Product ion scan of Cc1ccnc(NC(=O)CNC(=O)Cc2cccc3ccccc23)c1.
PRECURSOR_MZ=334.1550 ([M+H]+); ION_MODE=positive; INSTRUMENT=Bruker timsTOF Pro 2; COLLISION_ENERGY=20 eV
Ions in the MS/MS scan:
109.077 100 C6H9N2+
334.156 50 C20H20N3O2+
316.145 24 C20H18N3O+
170.097 12 C12H12N+
166.098 9 C8H12N3O+
226.087 7 C14H12NO2+
198.092 7 C13H12NO+
149.072 6 C8H9N2O+
141.071 5 C11H9+
Ion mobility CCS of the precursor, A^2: 180.1
